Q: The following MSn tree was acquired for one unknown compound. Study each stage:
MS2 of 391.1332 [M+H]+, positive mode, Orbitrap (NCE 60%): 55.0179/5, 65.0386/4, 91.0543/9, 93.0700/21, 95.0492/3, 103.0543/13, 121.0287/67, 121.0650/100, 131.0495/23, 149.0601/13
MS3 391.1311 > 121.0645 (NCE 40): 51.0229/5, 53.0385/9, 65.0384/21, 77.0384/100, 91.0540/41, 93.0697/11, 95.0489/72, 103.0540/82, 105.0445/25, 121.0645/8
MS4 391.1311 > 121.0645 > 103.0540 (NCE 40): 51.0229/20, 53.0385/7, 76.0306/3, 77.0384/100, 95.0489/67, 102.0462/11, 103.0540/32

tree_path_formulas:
C19H23N2O5S+ -(C11H14N2O4S)-> C8H9O+ -(H2O)-> C8H7+
1. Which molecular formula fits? C19H22N2O5S
2. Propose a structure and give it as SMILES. CCOc1ccccc1C(=O)Nc1cc(N2CCCS2(=O)=O)ccc1OC
